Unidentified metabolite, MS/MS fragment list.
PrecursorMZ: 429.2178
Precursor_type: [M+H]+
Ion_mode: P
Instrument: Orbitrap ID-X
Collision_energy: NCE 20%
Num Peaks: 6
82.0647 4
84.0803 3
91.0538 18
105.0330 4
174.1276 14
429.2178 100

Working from [M+H]+: M = 429.2178 - 1.0073 = 428.2105 Da.
At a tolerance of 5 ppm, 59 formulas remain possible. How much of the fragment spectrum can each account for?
C20H28N8OS -0.4 ppm, 100%
C21H34Cl2N4O -1.0 ppm, 100%
C27H28N2O3 +1.2 ppm, 100%
C24H29FN2O4 -1.4 ppm, 100%
Parsimony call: C27H28N2O3 (+1.2 ppm, RDBE 15) beats C20H28N8OS, which covers the fragments equally but needs more heteroatom kinds.
Peak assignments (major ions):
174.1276 C12H16N+, loss of C15H13NO3
105.0330 C7H5O+, loss of C20H24N2O2; benzoyl
91.0538 C7H7+, loss of C20H22N2O3; benzyl/tropylium
82.0647 C5H8N+, loss of C22H21NO3
Cleaved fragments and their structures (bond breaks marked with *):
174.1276 *C1CCN(Cc2ccccc2)CC1
105.0330 *C(=O)c1ccccc1
91.0538 *Cc1ccccc1
82.0647 *C1CCN(*)CC1
Which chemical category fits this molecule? Benzenoids > Benzene and substituted derivatives > Benzophenones
On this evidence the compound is AdipoRon (C27H28N2O3), SMILES O=C(COc1ccc(C(=O)c2ccccc2)cc1)NC1CCN(Cc2ccccc2)CC1.
